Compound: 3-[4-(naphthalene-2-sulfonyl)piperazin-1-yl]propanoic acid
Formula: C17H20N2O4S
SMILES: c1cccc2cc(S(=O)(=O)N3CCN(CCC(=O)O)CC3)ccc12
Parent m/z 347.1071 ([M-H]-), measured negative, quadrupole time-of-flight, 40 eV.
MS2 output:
n | Peak m/z | RA | annotation
1 | 64.9710 | 11 | HO2S-
2 | 127.0556 | 35 | C10H7-
3 | 142.0671 | 11 | 
4 | 143.0504 | 4 | 
5 | 156.0825 | 6 | 
6 | 191.0176 | 100 | C10H7O2S-
7 | 206.0283 | 58 | C10H8NO2S-
8 | 275.0868 | 71 | C14H15N2O2S-
Ion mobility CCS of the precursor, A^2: 179.1
